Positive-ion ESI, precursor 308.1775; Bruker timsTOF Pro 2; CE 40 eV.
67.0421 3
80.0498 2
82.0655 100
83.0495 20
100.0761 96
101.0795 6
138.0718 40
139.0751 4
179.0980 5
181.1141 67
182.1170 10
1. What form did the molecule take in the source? [M+H]+
2. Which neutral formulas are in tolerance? C16H22FN3O2 (+2.0 ppm), C16H25N3OS (-5.2 ppm), C11H22F5N3O (+6.3 ppm); 16 CHNOPSFCl formulas within 10 ppm
3. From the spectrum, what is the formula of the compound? C16H22FN3O2
4. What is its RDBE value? 7
5. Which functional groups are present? amide, alcohol, primary amine, aniline nitrogen, benzene ring, piperazine, aryl fluoride
6. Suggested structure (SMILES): C1C(O)CCC1(N)C(=O)N1CCN(c2ccccc2F)CC1
